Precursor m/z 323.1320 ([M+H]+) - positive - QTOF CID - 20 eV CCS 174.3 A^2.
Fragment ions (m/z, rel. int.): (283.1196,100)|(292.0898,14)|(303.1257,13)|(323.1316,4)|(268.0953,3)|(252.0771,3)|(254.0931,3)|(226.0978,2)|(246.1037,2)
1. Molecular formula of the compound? C15H16F2N4O2
2. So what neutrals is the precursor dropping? FH (hydrogen fluoride) to 303.1257; CH5N (methylamine) to 292.0898
3. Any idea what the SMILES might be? CNC(=O)c1ccc(C)c(NC(=O)c2cn(C)nc2C(F)F)c1
